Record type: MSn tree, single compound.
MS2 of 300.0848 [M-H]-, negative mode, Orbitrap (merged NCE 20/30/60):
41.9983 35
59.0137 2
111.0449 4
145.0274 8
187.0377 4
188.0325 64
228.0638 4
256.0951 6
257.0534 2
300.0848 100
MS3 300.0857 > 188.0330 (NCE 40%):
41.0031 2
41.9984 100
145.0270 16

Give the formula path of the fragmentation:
C14H13F3NO3- -(C6H8O2)-> C8H5F3NO-
{"formula": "C14H14F3NO3", "smiles": "O=C(O)CC1(NC(=O)c2cccc(C(F)(F)F)c2)CCC1"}
